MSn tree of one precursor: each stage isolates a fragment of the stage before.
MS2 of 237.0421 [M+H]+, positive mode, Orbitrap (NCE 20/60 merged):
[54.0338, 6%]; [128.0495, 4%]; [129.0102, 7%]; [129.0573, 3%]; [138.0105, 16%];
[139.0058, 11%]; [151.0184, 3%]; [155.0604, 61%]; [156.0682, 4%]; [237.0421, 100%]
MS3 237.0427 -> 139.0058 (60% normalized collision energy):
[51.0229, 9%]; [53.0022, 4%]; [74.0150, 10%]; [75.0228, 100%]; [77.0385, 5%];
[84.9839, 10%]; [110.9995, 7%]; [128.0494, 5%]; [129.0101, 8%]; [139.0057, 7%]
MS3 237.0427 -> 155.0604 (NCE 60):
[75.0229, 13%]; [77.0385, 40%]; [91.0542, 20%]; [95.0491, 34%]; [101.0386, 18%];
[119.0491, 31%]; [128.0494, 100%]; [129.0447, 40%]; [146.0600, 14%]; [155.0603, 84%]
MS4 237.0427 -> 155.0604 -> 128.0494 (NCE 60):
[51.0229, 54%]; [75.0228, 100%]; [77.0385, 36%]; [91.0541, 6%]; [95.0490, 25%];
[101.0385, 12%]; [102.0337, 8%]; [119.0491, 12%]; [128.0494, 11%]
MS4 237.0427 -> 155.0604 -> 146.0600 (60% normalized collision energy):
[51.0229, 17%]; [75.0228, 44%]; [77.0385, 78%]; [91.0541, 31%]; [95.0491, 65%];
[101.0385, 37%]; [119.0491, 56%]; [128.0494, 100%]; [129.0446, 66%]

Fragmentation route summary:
C11H10ClN2O2+ -(CH3ClO2)-> C10H7N2+ -(CHN)-> C9H6N+
Proposed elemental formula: C11H9ClN2O2. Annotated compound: 1-(2-chlorophenyl)-4-methyl-1H-pyrazole-3-carboxylic acid. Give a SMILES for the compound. Cc1cn(-c2ccccc2Cl)nc1C(=O)O.
